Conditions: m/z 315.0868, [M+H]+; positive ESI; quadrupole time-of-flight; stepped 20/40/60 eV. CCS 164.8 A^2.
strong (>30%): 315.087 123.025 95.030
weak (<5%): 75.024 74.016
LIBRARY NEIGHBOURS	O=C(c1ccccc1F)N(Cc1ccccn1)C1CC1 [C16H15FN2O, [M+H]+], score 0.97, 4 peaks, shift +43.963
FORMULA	C13H10F4N4O
FRAGMENTS	123.025 C7H4FO+
SMILES	O=C(c1ccc(F)cc1)N1CCn2c(nnc2C(F)(F)F)C1
